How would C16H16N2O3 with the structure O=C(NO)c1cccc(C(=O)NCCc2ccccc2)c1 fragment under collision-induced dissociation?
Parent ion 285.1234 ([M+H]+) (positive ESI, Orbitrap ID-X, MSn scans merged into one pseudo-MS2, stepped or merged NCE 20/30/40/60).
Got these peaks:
[63.0229, 294]; [76.0307, 363] (C6H4+); [90.0338, 880] (C6H4N+); [95.0491, 286]; [104.0256, 300] (C7H4O+); [105.0698, 1000] (C8H9+); [146.0237, 525] (C8H4NO2+); [164.0343, 722] (C8H6NO3+)
